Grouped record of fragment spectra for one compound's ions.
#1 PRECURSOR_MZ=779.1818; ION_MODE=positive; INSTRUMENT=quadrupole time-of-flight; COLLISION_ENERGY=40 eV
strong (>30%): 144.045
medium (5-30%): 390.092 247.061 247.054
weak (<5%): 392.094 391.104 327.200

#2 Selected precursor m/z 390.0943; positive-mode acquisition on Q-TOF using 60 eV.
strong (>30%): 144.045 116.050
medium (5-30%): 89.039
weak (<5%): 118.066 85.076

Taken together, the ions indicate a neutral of 389.0873 from 779.1818 as [2M+H]+, 389.0870 from 390.0943 as [M+H]+.
FORMULA: C18H19N3O3S2
FRAGMENTS: from the [M+H]+ precursor, 144.045 C9H6NO+, 116.050 C8H6N+
SMILES: Cc1ccc(S(=O)(=O)N2CCN(C(=O)c3c[nH]c4ccccc34)CC2)s1
